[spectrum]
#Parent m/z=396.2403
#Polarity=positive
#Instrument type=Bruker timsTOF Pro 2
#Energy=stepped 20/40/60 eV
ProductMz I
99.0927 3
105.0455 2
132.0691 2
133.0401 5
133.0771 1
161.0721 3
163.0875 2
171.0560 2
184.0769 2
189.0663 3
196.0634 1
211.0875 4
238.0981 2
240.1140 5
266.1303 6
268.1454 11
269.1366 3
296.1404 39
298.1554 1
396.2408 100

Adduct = [M+H]+
Formula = C22H29N5O2
Smiles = CN1CCN(Cc2cccc(NC(=O)c3cncc(N4CCOCC4)c3)c2)CC1
Name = N-{3-[(4-methylpiperazin-1-yl)methyl]phenyl}-5-(morpholin-4-yl)pyridine-3-carboxamide
